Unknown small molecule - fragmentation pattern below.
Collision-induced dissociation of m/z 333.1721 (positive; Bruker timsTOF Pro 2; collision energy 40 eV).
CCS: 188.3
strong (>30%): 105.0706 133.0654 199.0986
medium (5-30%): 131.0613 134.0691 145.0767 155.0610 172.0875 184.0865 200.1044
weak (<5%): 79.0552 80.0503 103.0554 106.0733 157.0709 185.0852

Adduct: [M+H]+
Formula: C20H20N4O
Name: 3-[5-(3,5-dimethylbenzoyl)-3H,4H,5H,6H,7H-imidazo[4,5-c]pyridin-4-yl]pyridine
Smiles: Cc1cc(C)cc(C(=O)N2CCc3nc[nH]c3C2c2cccnc2)c1
